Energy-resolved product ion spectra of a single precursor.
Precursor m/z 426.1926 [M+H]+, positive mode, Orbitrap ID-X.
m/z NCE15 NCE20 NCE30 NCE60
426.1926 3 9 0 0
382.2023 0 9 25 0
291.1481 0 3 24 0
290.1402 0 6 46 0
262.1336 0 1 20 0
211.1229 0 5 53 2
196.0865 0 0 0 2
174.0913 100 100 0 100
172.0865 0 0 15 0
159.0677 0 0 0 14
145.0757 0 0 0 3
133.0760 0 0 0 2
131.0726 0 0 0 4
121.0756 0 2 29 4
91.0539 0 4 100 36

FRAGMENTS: 382.2023 C23H29ClN3+, 262.1336 C17H16N3+, 211.1229 C14H15N2+, 174.0913 C11H12NO+, 121.0756 C7H9N2+, 91.0539 C7H7+
FORMULA: C24H28ClN3O2
SMILES: COc1ccc2c(c1)c(CN1CCC(C(=O)NCc3ccccc3Cl)CC1)cn2C
NAME: N-[(2-CHLOROPHENYL)METHYL]-1-[(5-METHOXY-1-METHYL-1H-INDOL-3-YL)METHYL]PIPERIDINE-4-CARBOXAMIDE
